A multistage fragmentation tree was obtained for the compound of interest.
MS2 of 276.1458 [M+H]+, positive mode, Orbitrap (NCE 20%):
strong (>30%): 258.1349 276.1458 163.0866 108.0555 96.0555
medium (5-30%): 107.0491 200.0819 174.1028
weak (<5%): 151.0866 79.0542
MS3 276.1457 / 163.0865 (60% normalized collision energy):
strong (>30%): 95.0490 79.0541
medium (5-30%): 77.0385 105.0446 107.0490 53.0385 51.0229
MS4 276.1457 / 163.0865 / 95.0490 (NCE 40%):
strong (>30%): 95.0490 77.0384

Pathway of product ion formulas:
C13H18N5O2+, minus C4H7N3O gives C9H11N2O+, minus C3H4N2 gives C6H7O+
{"formula": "C13H17N5O2", "smiles": "Cc1noc(C2CC(O)C(CNc3cnccn3)C2)n1", "name": "(1R,2R,4S)-4-(3-methyl-1,2,4-oxadiazol-5-yl)-2-{[(pyrazin-2-yl)amino]methyl}cyclopentan-1-ol"}
